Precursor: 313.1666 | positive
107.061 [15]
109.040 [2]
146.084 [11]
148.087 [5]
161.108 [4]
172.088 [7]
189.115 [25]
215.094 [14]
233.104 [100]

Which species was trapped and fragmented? [M+H]+
Proposed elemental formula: C17H20N4O2
Which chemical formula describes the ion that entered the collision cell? C17H21N4O2+
What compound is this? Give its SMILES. Cc1cc(C)nc(-n2cc(C(=O)OC3(C4CC4)CC3)c(C)n2)n1
Instrument: Bruker timsTOF Pro 2
Collision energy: 40 eV
CCS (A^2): 180.6
